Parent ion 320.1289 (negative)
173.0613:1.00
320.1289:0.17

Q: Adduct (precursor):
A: [M-H]-
Q: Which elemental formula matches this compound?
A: C20H19NO3
Q: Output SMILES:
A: Cc1cc(C)c2c(=O)cc(C(=O)Nc3c(C)cccc3C)oc2c1
Q: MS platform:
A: Bruker timsTOF Pro 2
Q: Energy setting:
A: 20 eV
Q: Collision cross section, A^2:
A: 244.6
